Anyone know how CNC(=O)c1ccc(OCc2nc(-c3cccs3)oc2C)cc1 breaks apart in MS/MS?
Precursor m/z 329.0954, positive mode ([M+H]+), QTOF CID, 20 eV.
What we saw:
Peak m/z	Relative intensity
110.006	2
152.071	13
178.033	100
180.028	5
Collision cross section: 176.9
